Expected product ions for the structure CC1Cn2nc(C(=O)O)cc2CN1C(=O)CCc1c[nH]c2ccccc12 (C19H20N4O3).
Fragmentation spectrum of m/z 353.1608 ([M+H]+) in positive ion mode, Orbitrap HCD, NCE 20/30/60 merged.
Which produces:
130.065:100 182.093:87 172.076:11 335.151:6 164.082:6 353.161:5 293.140:5 55.018:3 158.060:3 79.018:3 70.065:2
